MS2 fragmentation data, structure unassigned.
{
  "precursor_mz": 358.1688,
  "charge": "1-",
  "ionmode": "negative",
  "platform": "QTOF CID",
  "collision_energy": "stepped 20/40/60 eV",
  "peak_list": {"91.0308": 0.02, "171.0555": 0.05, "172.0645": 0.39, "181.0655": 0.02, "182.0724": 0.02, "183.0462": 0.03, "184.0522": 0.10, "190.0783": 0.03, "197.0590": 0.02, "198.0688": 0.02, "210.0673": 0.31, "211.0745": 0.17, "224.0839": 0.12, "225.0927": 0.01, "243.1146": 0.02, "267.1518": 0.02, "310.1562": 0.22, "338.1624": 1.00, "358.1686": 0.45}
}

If [M-H]- is correct, the neutral compound is 358.1688 + 1.0073 = 359.1761 Da.
We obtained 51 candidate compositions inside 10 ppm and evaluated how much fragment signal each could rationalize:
C9H24F2N9O2P +0.6 ppm, 93%
C18H22FN5O2 +0.9 ppm, 100%
C13H23ClFN9 +3.3 ppm, 92%
C16H21F4N5 +7.7 ppm, 96%
Preferred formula C18H22FN5O2 -- +0.9 ppm, RDBE 10, strongest fragment support.
Fragment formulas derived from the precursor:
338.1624 C18H20N5O2-, loss of hydrogen fluoride (FH)
211.0745 C14H11O2-, loss of C4H10FN5
Suggested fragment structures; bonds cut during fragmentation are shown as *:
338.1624 *c1ccc(-n2nnnc2C2CC2)cc1NC(=O)CCC1CCCOC1
Identified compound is N-[5-(5-cyclopropyl-1H-1,2,3,4-tetrazol-1-yl)-2-fluorophenyl]-3-(oxan-3-yl)propanamide; C18H22FN5O2; O=C(CCC1CCCOC1)Nc1cc(-n2nnnc2C2CC2)ccc1F
The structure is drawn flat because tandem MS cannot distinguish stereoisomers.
